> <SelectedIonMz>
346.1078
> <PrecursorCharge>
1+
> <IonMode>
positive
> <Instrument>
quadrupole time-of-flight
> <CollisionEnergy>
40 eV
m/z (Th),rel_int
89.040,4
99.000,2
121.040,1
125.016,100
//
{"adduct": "[M+H]+", "fragments": "125.016 C7H6Cl+, 89.040 C7H5+", "formula": "C16H16ClN5O2", "groups": "alcohol; benzene ring; pyridine; aryl chloride", "smiles": "OC(COCc1ccc(Cl)cc1)Cn1nnnc1-c1ccccn1"}
